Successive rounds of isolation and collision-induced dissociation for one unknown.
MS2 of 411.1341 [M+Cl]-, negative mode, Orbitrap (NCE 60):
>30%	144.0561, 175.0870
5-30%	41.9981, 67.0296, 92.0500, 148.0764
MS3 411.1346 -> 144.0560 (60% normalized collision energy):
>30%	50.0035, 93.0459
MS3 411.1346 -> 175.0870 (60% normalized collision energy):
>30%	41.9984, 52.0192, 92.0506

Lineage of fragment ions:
C20H20ClN6O2- -(C12H14ClN3O2)-> C8H6N3-
C20H20ClN6O2- -(C10H9ClN4O)-> C10H11N2O-
Q: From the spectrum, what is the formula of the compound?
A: C20H20N6O2
Q: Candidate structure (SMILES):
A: O=C(NCc1cccnc1-n1ccnc1)Nc1cccc(C(=O)NC2CC2)c1
